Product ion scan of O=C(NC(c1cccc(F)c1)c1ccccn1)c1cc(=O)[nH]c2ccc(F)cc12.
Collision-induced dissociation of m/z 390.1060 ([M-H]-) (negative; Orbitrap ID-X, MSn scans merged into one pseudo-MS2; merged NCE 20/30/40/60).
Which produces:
mz:41.003 int:95; mz:41.998 int:77 (CNO-); mz:49.008 int:38; mz:50.003 int:25; mz:63.024 int:34 (C5H3-); mz:64.019 int:65; mz:75.024 int:78 (C6H3-); mz:95.030 int:244 (C6H4F-); mz:100.019 int:111 (C7H2N-); mz:103.030 int:220 (C6H3N2-); mz:114.035 int:267 (C8H4N-); mz:120.025 int:124 (C7H3FN-); mz:134.041 int:119 (C8H5FN-); mz:142.030 int:855 (C9H4NO-); mz:162.036 int:999 (C9H5FNO-); mz:227.062 int:233; mz:390.105 int:279 (C22H14F2N3O2-)
